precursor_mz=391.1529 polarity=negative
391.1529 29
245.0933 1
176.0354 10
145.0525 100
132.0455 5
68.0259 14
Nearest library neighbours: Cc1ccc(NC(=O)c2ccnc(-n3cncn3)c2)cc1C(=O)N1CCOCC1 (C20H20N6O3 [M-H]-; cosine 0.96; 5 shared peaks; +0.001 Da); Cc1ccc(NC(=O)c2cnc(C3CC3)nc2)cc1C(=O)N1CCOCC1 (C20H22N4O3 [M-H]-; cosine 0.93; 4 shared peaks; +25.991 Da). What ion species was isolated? [M-H]-. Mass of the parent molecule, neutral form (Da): 392.1597. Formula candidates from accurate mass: C20H20N6O3 (+1.2 ppm), C15H26FN4O5P (-5.9 ppm), C15H26F2N6S2 (-6.8 ppm), C17H24N6O3S (-7.4 ppm), C31H20 (+9.4 ppm); 128 CHNOPSFCl formulas within 10 ppm. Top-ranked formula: C20H20N6O3. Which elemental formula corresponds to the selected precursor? C20H19N6O3-. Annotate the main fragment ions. 145.0525 C7H5N4-; 132.0455 C8H6NO-; 68.0259 C2H2N3-. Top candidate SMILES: Cc1ccc(NC(=O)c2ccc(-n3cncn3)nc2)cc1C(=O)N1CCOCC1. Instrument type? Bruker timsTOF Pro 2. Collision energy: 40 eV. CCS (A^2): 199.7.
